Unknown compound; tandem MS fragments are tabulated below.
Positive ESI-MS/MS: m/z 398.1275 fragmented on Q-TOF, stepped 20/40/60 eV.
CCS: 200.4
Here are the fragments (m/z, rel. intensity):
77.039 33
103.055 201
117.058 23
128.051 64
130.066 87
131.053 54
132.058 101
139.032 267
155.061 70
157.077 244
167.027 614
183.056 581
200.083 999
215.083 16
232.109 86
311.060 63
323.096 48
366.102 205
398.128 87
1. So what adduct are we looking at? [M+H]+
2. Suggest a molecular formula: C21H20ClN3O3
3. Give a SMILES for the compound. COCc1c(C(=O)NC2CCOc3c(Cl)cccc32)cnn1-c1ccccc1
4. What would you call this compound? N-(8-chloro-3,4-dihydro-2H-1-benzopyran-4-yl)-5-(methoxymethyl)-1-phenyl-1H-pyrazole-4-carboxamide
